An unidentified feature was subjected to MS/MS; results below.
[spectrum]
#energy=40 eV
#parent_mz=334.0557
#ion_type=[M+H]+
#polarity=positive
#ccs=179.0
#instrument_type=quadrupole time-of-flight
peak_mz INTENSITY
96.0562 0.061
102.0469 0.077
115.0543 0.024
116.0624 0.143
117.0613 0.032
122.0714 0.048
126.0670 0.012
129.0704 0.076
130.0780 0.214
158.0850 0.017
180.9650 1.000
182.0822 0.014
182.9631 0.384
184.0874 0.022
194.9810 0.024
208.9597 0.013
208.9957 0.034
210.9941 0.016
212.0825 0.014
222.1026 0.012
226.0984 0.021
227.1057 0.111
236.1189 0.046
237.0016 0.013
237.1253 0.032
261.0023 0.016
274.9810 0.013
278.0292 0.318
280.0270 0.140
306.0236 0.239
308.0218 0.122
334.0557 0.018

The [M+H]+ assignment implies a neutral mass of 334.0557 - 1.0073 = 333.0484 Da.
The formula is C15H16BrN3O (+2.2 ppm, RDBE 9).
Fragment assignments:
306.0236 C13H13BrN3O+, loss of ethylene (C2H4)
278.0292 C12H13BrN3+, loss of C3H4O
227.1057 C13H13N3O+, loss of C2H4Br
180.9650 C8H6Br+, loss of C7H11N3O
130.0780 C10H10+, loss of C5H7BrN3O
129.0704 C10H9+, loss of C5H8BrN3O
96.0562 C4H6N3+, loss of C11H11BrO
Top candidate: 1-(4-bromophenyl)-N-(1-methyl-1H-pyrazol-4-yl)cyclobutane-1-carboxamide, C15H16BrN3O, SMILES Cn1cc(NC(=O)C2(c3ccc(Br)cc3)CCC2)cn1
